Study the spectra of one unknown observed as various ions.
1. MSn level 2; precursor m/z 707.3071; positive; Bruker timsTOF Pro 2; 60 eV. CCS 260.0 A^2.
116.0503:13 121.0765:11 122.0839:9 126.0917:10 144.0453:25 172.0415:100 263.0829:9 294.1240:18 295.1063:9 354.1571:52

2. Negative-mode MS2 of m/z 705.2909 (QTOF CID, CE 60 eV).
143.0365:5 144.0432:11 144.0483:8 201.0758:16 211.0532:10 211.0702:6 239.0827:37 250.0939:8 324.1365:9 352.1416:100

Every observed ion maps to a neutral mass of 353.1499 from 707.3071 as [2M+H]+, 353.1491 from 705.2909 as [2M-H]-.
Formula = C18H19N5O3
Fragments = from the [2M-H]- precursor, 352.1416 C18H18N5O3-; 239.0827 C14H11N2O2-
Smiles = COC1CN(C(=O)c2cc(O)nc3ccccc23)CC1c1cn(C)nn1
Name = 4-[(3S,4S)-3-methoxy-4-(1-methyl-1H-1,2,3-triazol-4-yl)pyrrolidine-1-carbonyl]quinolin-2-ol
